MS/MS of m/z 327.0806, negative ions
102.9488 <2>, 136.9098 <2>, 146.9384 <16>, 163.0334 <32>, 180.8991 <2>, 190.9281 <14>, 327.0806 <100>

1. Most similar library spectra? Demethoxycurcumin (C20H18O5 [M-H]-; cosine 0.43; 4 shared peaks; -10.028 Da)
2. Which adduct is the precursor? [M-H]-
3. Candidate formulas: C17H16N2O3S (-0.9 ppm), C11H15F3N2O6 (-1.0 ppm), C20H12F4 (+1.1 ppm), C15H10F2N6O (-1.6 ppm); 40 CHNOPSFCl formulas within 5 ppm
4. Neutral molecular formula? C17H16N2O3S
5. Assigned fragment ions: 163.0334 C8H7N2S-
6. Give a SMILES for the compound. Cc1ccc2nc(NC(=O)C3C4CC5OC(=O)C3C5C4)sc2c1
7. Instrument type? Orbitrap ID-X
8. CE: NCE 20
